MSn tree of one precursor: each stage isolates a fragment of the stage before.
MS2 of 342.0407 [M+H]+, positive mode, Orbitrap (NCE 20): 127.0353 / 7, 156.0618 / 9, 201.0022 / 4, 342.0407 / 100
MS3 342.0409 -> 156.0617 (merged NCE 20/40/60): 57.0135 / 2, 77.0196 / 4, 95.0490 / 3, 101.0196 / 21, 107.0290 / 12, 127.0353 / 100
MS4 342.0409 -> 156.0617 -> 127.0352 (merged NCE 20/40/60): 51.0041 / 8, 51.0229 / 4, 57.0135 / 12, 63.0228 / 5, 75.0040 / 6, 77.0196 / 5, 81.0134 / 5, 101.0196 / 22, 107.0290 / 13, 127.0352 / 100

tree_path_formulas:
C14H15BrF2N3+ -(C6H7BrN2)-> C8H8F2N+ -(CH3N)-> C7H5F2+
Formula: C14H14BrF2N3
Smiles: Fc1ccc(CN2CC(Cn3cc(Br)cn3)C2)cc1F
